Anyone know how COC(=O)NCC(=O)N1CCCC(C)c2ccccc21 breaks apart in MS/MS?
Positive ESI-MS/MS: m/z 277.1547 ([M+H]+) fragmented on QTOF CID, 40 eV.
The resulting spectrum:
up to 5% at m/z 69.070 [C5H9+] 144.082 [C10H10N+] 188.106 [C12H14NO+] 189.066 [C10H9N2O2+].
5 to 30% at m/z 91.054 [C7H7+] 94.065 [C6H8N+] 132.045 [C8H6NO+] 132.081 [C9H10N+] 134.060 [C8H8NO+] 146.060 [C9H8NO+] 146.097 [C10H12N+] 160.112 [C11H14N+] 161.121 [C11H15N+] 174.128 [C12H16N+] 245.128 [C14H17N2O2+].
over 30% at m/z 88.040 [C3H6NO2+] 106.065 [C7H8N+] 118.065 [C8H8N+] 120.081 [C8H10N+] 162.128 [C11H16N+].
CCS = 161.1
